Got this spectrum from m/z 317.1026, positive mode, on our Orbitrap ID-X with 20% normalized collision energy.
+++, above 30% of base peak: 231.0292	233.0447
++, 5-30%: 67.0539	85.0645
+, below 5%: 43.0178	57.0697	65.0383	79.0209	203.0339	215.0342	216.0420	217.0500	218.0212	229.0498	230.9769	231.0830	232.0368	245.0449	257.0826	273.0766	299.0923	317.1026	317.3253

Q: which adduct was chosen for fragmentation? [M+H]+. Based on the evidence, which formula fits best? C17H16O6. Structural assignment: COc1c2ccoc2c(OCC2OC2(C)C)c2oc(=O)ccc12. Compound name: Byakangelicol.
